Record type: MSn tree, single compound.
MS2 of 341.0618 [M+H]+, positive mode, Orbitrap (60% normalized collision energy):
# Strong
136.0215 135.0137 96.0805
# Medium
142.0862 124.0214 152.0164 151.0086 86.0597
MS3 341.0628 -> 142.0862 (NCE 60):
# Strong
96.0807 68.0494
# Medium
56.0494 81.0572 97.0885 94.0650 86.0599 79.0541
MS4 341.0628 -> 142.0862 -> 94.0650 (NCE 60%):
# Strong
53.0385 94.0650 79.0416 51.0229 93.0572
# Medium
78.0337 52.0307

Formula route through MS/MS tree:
C14H17N2O4S2+ -(C7H5NO2S2)-> C7H12NO2+ -(CH4O2)-> C6H8N+
- Assigned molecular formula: C14H16N2O4S2
- Annotated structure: CCC1C(C(=O)O)CCN1S(=O)(=O)c1cnc2ccsc2c1
- Identify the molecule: 2-ethyl-1-{thieno[3,2-b]pyridine-6-sulfonyl}pyrrolidine-3-carboxylic acid
